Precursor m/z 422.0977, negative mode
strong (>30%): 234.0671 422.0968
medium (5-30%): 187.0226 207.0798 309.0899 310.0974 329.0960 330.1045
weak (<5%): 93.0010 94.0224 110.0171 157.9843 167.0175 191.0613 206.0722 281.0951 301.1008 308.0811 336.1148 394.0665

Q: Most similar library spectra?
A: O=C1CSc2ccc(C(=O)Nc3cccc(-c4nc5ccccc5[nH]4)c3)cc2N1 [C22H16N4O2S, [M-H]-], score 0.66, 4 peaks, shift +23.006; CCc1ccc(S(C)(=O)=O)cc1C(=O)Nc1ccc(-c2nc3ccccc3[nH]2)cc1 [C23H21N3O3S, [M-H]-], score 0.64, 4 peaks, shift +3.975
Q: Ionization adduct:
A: [M-H]-
Q: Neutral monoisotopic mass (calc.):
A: 423.1053
Q: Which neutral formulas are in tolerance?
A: C22H18FN3O3S (-0.7 ppm), C22H21N3O2S2 (-6.0 ppm), C18H24Cl2FNO5 (+8.1 ppm), C16H20ClF2N3O6 (+9.7 ppm), C28H13N3O2 (+9.9 ppm); 223 CHNOPSFCl formulas within 10 ppm
Q: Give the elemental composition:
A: C22H18FN3O3S
Q: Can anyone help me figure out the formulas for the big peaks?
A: 394.0665 C20H13FN3O3S-; 330.1045 C20H13FN3O-; 310.0974 C20H12N3O-; 234.0671 C14H8N3O-
Q: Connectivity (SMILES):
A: CCS(=O)(=O)c1ccc(F)c(C(=O)Nc2ccc(-c3nc4ccccc4[nH]3)cc2)c1
Q: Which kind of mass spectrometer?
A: Bruker timsTOF Pro 2
Q: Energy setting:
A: 20/40/60 eV combined
Q: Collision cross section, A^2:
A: 200.9
